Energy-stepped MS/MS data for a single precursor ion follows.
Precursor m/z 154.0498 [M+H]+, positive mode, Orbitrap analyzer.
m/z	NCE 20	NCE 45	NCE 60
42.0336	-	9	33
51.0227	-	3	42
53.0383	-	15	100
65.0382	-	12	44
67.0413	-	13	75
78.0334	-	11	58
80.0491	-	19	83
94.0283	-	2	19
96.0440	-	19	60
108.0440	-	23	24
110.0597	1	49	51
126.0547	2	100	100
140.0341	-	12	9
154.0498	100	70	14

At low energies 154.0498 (C7H8NO3+) dominates the spectrum; 126.0547 (C6H8NO2+) does so at high energies.
Formula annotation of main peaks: 140.0341 C6H6NO3+; 126.0547 C6H8NO2+; 110.0597 C6H8NO+; 108.0440 C6H6NO+; 96.0440 C5H6NO+; 94.0283 C5H4NO+; 80.0491 C5H6N+; 78.0334 C5H4N+. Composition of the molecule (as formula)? C7H7NO3. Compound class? Organoheterocyclic compounds > Pyridines and derivatives > Pyridinecarboxylic acids and derivatives. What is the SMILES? Cn1cc(C(=O)O)ccc1=O.
